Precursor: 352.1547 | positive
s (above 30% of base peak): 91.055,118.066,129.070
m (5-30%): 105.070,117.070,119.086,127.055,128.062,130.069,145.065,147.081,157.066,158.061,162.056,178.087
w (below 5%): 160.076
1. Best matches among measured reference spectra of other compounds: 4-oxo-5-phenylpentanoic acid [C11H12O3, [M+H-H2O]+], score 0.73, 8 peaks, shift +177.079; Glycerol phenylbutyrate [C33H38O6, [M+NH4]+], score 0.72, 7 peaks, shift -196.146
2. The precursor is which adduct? [M+H]+
3. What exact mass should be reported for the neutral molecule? 351.1471
4. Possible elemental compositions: C21H21NO4 (+1.0 ppm), C22H22FNS (+4.9 ppm), C15H23F2NO6 (-5.5 ppm), C10H22F4N5O2P (+7.7 ppm); 58 CHNOPSFCl formulas within 10 ppm
5. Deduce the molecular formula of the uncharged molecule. C21H21NO4
6. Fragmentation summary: 147.081 C10H11O+, 145.065 C10H9O+, 129.070 C10H9+, 118.066 C8H8N+, 91.055 C7H7+
7. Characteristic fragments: 91.055 = benzyl/tropylium
8. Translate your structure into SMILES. O=C(O)CC1CN(C(=O)C2COCC2c2ccccc2)c2ccccc21
9. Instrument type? Bruker timsTOF Pro 2
10. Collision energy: 40 eV
11. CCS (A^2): 182.6
